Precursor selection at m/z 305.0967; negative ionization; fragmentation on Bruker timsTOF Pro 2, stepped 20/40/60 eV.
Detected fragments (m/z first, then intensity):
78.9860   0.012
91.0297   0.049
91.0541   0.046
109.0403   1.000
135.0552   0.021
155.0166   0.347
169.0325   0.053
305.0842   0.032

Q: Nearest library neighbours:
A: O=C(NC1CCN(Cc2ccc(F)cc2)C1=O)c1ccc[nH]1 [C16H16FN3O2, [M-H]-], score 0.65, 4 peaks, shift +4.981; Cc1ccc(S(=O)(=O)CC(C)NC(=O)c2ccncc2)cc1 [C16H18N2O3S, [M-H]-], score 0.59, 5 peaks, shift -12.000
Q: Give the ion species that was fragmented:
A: [M-H]-
Q: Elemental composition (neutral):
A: C15H18N2O3S
Q: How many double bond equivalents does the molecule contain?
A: 8
Q: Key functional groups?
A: amide, sulfone, benzene ring
Q: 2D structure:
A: Cc1ccc(S(=O)(=O)CC(C)NC(=O)c2ccc[nH]2)cc1
Q: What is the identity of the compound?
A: N-[1-(4-methylbenzenesulfonyl)propan-2-yl]-1H-pyrrole-2-carboxamide
